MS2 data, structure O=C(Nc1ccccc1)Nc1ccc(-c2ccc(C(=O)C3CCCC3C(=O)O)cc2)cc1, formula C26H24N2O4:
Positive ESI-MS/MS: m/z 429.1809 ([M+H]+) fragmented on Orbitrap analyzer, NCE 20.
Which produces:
Masse 429.1809 Int. 100
Masse 94.0646 Int. 31
Masse 310.1437 Int. 7
Masse 196.0751 Int. 4
Masse 315.1138 Int. 2
